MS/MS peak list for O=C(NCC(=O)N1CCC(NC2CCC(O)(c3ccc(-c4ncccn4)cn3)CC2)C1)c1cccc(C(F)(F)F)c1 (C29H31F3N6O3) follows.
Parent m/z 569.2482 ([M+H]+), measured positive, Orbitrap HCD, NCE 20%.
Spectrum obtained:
m/z 210.103 (1.00) "C13H12N3+"; 198.103 (0.72) "C12H12N3+"; 236.119 (0.70) "C15H14N3+"; 551.237 (0.51) "C29H30F3N6O2+"; 569.248 (0.48) "C29H32F3N6O3+"; 254.129 (0.40) "C15H16N3O+"; 354.143 (0.20) "C17H19F3N3O2+"; 322.203 (0.10) "C19H24N5+"
